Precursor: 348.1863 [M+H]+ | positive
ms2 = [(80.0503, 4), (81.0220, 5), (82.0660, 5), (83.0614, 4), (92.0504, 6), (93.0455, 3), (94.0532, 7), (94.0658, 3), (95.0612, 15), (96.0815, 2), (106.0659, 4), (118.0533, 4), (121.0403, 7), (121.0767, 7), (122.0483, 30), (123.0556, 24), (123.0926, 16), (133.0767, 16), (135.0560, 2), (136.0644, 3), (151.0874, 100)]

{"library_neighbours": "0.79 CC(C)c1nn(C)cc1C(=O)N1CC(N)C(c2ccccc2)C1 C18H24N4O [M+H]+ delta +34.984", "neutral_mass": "347.1780", "formula": "C17H25N5OS", "fragments": "151.0874 C8H11N2O+; 133.0767 C8H9N2+; 123.0926 C7H11N2+; 123.0556 C6H7N2O+; 121.0767 C7H9N2+; 121.0403 C6H5N2O+; 95.0612 C5H7N2+; 94.0532 C5H6N2+", "smiles": "CCCc1c(C(=O)N2CCCN(c3nc(C)cs3)CC2)cnn1C", "name": "1-(4-methyl-1,3-thiazol-2-yl)-4-(1-methyl-5-propyl-1H-pyrazole-4-carbonyl)-1,4-diazepane", "instrument": "Bruker timsTOF Pro 2", "collision_energy": "60 eV"}
